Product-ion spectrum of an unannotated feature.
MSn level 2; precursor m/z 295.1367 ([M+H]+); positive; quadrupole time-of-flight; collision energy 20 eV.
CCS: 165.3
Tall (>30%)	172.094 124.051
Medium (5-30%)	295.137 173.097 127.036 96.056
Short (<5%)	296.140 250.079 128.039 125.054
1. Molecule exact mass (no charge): 294.1292
2. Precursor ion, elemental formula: C14H17F2N4O+
3. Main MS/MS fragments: 250.079 C12H10F2N3O+; 172.094 C9H12F2N+; 127.036 C7H5F2+; 124.051 C5H6N3O+
4. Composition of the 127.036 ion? C7H5F2+
5. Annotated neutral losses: C2H7N (dimethylamine or ethylamine) to 250.079
6. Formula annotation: C14H16F2N4O
7. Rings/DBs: 8
8. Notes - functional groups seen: amide; benzene ring; aryl fluoride
9. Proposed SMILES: CCN(Cc1c(F)cccc1F)C(=O)CCc1nnc[nH]1
